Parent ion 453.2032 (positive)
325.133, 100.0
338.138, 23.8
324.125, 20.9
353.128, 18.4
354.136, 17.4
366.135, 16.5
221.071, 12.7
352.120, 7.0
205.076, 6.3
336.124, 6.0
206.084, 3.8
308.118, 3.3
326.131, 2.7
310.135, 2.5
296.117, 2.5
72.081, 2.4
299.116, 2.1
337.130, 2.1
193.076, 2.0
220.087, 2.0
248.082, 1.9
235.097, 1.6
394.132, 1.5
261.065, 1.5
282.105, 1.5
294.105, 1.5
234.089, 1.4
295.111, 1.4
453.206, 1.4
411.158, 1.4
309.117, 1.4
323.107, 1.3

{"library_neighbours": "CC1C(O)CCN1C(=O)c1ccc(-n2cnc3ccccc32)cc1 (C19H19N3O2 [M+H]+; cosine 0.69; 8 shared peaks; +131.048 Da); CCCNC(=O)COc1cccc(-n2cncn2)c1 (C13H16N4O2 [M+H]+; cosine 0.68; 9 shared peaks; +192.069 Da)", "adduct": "[M+H]+", "formula": "C26H24N6O2", "fragments": "366.135 C22H16N5O+, 354.136 C21H16N5O+, 352.120 C21H14N5O+, 336.124 C21H14N5+, 324.125 C20H14N5+, 221.071 C14H9N2O+, 206.084 C14H10N2+, 205.076 C14H9N2+", "smiles": "CC(C)NC(=O)COc1cccc(-c2nc(Nc3ccc4[nH]ncc4c3)c3ccccc3n2)c1", "instrument": "Orbitrap ID-X", "collision_energy": "NCE 60%"}
